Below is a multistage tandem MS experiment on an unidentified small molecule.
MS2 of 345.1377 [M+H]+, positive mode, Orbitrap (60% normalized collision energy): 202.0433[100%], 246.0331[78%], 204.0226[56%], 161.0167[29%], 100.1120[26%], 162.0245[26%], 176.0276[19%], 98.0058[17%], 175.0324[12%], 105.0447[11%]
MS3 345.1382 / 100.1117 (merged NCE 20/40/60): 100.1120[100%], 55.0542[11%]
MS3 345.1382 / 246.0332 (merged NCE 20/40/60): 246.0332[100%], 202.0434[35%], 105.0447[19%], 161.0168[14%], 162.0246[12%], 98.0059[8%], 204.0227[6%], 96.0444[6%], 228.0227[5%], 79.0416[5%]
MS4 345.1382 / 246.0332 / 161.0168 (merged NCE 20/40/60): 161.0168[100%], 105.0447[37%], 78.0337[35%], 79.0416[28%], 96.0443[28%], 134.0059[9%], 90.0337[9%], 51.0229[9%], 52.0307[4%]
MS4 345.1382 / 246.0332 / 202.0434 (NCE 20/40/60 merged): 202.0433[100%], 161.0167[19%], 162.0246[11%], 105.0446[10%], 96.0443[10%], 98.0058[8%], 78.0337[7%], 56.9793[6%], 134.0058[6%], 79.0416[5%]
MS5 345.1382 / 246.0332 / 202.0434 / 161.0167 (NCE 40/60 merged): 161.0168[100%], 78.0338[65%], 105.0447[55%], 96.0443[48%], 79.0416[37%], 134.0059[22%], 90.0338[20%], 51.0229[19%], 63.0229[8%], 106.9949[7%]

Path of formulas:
C17H21N4O2S+, minus C11H7N3O2S gives C6H14N+
C17H21N4O2S+, minus C6H13N gives C11H8N3O2S+, minus C3H3NO2 gives C8H5N2S+
C17H21N4O2S+, minus C6H13N gives C11H8N3O2S+, minus CO2 gives C10H8N3S+, minus C2H3N gives C8H5N2S+
1. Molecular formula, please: C17H20N4O2S
2. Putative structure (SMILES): CC(=O)Nc1c(-c2ccccn2)nsc1C(=O)N1CCC(C)CC1
3. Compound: N-[5-(4-METHYLPIPERIDINE-1-CARBONYL)-3-(PYRIDIN-2-YL)-1,2-THIAZOL-4-YL]ACETAMIDE
